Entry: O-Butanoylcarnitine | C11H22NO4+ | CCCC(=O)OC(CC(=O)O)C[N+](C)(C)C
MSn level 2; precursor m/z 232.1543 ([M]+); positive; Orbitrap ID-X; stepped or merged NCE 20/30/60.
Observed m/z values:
n;mass/charge;int
1;43.054;2
2;57.033;5
3;60.081;10
4;85.028;100
5;144.102;2
6;173.081;14
7;232.155;23
